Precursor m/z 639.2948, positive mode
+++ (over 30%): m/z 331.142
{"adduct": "[2M+Na]+", "formula": "C19H20N2O2", "fragments": "331.142 C19H20N2NaO2+", "instrument": "Bruker timsTOF Pro 2", "collision_energy": "20 eV", "ccs": "252.6"}
